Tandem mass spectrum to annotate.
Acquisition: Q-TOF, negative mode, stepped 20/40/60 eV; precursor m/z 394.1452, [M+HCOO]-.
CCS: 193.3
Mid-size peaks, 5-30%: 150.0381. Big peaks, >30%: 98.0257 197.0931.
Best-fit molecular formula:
C17H23N3O3S
Which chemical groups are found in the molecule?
amide, thioether, benzene ring
Structure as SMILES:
CCNC(=O)C(C)NC(=O)CCC(=O)N1CCSc2ccccc21
